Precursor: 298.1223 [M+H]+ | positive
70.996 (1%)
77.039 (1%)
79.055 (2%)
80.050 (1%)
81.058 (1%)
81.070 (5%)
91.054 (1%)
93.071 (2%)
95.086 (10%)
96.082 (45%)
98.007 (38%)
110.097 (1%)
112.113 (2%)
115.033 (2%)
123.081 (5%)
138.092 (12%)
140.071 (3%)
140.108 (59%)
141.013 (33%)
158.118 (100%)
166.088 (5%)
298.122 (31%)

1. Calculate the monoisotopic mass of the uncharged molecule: 297.1147
2. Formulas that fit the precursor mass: C13H16F5NO (-0.6 ppm), C13H19N3O3S (+1.0 ppm), C11H21F2N3S2 (+1.8 ppm), C9H21ClN5O2P (+9.7 ppm); 32 CHNOPSFCl formulas within 10 ppm
3. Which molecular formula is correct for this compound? C13H19N3O3S
4. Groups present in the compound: carboxylic acid; urea; piperidine; thiazole
5. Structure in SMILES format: C(=O)(O)CCC1CCCN(C(=O)NCc2cscn2)C1
6. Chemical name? 3-(1-{[(1,3-thiazol-4-yl)methyl]carbamoyl}piperidin-3-yl)propanoic acid
7. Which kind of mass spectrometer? Bruker timsTOF Pro 2
8. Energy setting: 20/40/60 eV combined
9. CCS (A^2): 164.6
